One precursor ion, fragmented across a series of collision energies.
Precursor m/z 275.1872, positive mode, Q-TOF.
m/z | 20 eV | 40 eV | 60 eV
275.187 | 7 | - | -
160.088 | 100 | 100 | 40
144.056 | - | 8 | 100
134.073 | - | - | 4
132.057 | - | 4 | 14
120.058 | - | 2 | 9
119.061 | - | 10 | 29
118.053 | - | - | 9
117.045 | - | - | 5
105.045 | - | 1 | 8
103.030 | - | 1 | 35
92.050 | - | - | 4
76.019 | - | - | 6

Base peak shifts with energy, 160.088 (C9H10N3+) first, then 144.056 (C8H6N3+) at the top of the ramp.
Adduct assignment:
[M+H]+
Major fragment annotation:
160.088 C9H10N3+, 144.056 C8H6N3+, 132.057 C7H6N3+, 119.061 C7H7N2+, 103.030 C6H3N2+
Elemental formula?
C15H22N4O
What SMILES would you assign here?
CN(CCN1CCOC(C)(C)C1)c1ccc(C#N)cn1
